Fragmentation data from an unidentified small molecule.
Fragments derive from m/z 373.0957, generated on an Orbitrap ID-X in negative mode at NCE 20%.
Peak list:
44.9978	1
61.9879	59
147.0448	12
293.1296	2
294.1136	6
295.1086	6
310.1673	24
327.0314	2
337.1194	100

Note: [M+Cl]- assumed; M = 373.0957 - 34.9694 = 338.1263 Da.
The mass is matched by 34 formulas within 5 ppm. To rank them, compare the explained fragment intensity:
C19H18N2O4 -1.1 ppm, 89%
C13H19N6O3P +2.0 ppm, 87%
C16H19FN2O5 -4.4 ppm, 86%
C9H16F2N8O4 +0.1 ppm, 83%
Since C19H18N2O4 explains more fragment intensity than any rival, it was chosen (-1.1 ppm, RDBE 12).
Proposed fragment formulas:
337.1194 C19H17N2O4-, loss of hydrogen chloride (ClH)
295.1086 C17H15N2O3-, loss of C2H3ClO
294.1136 C18H16NO3-, loss of CH2ClNO
147.0448 C9H7O2-, loss of C10H11ClN2O2
Matched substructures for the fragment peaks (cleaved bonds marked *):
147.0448 *CC1OC(=O)c2ccccc21
It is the C19H18N2O4 compound drawn as CCC(=O)Nc1ccc(NC(=O)CC2OC(=O)c3ccccc32)cc1.
